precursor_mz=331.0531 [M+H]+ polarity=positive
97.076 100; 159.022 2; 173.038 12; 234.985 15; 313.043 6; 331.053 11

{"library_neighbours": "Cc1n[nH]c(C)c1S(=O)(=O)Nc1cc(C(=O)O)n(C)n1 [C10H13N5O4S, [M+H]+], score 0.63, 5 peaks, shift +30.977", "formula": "C11H14N4O4S2", "precursor_ion": "C11H15N4O4S2+", "fragments": "234.985 C6H7N2O4S2+; 173.038 C6H9N2O2S+; 97.076 C5H9N2+", "smiles": "Cc1n[nH]c(C)c1S(=O)(=O)NCCc1nc(C(=O)O)cs1", "instrument": "Orbitrap ID-X", "collision_energy": "NCE 15%"}
